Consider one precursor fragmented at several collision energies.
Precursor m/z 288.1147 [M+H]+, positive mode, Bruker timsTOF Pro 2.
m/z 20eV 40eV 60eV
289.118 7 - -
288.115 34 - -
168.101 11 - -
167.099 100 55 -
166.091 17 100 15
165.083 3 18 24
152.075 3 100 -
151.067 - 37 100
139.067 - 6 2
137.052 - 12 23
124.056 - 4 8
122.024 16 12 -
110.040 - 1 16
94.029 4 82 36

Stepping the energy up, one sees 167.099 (C9H12FN2+) lose its lead to 151.067 (C8H8FN2+).
Formula	C15H14FN3O2
Name	2-(6-fluoro-4-methyl-1,2,3,4-tetrahydroquinoxaline-1-carbonyl)pyridin-3-ol
Smiles	CN1CCN(C(=O)c2ncccc2O)c2ccc(F)cc21
